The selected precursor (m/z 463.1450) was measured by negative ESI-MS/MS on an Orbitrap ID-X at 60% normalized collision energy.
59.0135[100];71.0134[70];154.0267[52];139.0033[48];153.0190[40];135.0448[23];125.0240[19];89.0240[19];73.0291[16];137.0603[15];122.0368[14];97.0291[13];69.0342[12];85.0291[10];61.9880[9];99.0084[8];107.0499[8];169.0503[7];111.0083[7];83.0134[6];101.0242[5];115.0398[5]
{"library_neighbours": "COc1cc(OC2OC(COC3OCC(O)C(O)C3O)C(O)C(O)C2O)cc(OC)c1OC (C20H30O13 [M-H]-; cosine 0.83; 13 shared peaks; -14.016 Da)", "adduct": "[M-H]-", "formula": "C19H28O13", "fragments": "154.0267 C7H6O4-, 153.0190 C7H5O4-, 139.0033 C6H3O4-, 135.0448 C8H7O2-, 125.0240 C6H5O3-, 89.0240 C3H5O3-, 71.0134 C3H3O2-, 59.0135 C2H3O2-", "class": "Organic oxygen compounds > Organooxygen compounds > Carbohydrates and carbohydrate conjugates", "groups": "phenol, alcohol, methoxy, glycoside, benzene ring", "smiles": "COc1cc(OC2OC(COC3OCC(O)(CO)C3O)C(O)C(O)C2O)cc(OC)c1O"}
